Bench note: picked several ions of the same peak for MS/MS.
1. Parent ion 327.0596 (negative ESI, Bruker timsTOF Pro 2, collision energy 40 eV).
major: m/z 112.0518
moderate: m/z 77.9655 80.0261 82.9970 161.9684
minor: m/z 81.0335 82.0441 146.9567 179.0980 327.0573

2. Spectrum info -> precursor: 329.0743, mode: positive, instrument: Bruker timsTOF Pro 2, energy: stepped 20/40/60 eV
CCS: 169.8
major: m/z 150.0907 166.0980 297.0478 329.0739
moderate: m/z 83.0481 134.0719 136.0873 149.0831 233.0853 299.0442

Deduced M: 328.0669 from 327.0596 as [M-H]-, 328.0670 from 329.0743 as [M+H]+.
FORMULA: C12H16N4O3S2
FRAGMENTS: from the [M+H]+ precursor, 297.0478 C11H13N4O2S2+; 166.0980 C8H12N3O+; 149.0831 C7H9N4+; 136.0873 C7H10N3+; 134.0719 C7H8N3+
NAME: N-[2-(methoxymethyl)-5H,6H,7H,8H-[1,2,4]triazolo[1,5-a]pyridin-8-yl]thiophene-2-sulfonamide
SMILES: C1CC(NS(=O)(=O)c2cccs2)c2nc(COC)nn2C1
